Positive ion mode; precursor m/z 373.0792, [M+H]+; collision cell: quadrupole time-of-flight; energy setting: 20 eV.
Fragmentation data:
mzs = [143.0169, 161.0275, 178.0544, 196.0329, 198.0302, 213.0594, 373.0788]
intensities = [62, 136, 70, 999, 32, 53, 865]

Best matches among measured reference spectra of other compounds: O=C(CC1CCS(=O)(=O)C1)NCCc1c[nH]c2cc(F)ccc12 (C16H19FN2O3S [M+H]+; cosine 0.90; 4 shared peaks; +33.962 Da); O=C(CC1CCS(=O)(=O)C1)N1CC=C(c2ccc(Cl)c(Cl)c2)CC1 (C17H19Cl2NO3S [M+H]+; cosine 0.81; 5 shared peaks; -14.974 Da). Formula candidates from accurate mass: C16H18ClFN2O3S (+2.3 ppm), C14H14F6N2OS (-3.2 ppm), C15H21N2O3PS2 (-3.2 ppm), C12H14ClFN8OS (+9.5 ppm); 171 CHNOPSFCl formulas within 10 ppm. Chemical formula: C16H18ClFN2O3S. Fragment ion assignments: 213.0594 C10H11ClFN2+; 196.0329 C10H8ClFN+; 178.0544 C6H12NO3S+. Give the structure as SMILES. O=C(NCCc1c[nH]c2cc(F)c(Cl)cc12)C1CCCS(=O)(=O)C1.
